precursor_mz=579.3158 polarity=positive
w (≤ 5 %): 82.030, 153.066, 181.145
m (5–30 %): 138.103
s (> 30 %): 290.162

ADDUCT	[2M+H]+
NEUTRAL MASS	289.1539
FORMULA	C14H19N5O2
SMILES	Cc1cc(C(=O)N2CCn3c(C(C)C)nnc3C2C)on1
INSTRUMENT	Bruker timsTOF Pro 2
COLLISION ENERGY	stepped 20/40/60 eV
CCS	280.2
